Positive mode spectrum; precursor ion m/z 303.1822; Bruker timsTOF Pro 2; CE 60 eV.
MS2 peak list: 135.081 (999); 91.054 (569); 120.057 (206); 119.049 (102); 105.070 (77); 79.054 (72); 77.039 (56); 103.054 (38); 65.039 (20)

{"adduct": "[M+H]+", "neutral_mass": "302.1743", "precursor_ion": "C16H23N4O2+", "fragments": "135.081 C9H11O+, 119.049 C8H7O+, 91.054 C7H7+", "diagnostic_ions": "91.054 = benzyl/tropylium; 77.039 = phenyl", "formula": "C16H22N4O2", "rdbe": "8", "groups": "methoxy, urea, benzene ring, imidazole", "smiles": "COc1ccc(CNC(=O)NCCCn2ccnc2)cc1C"}
